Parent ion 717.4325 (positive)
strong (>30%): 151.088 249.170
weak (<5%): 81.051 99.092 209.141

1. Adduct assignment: [2M+H]+
2. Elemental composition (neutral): C18H26N6O2
3. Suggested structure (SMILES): Cc1n[nH]c(C(C)C)c1C(=O)N1CCN(C)C(c2nc(C3CC3)no2)C1
4. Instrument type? Bruker timsTOF Pro 2
5. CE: 60 eV
6. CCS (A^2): 264.9
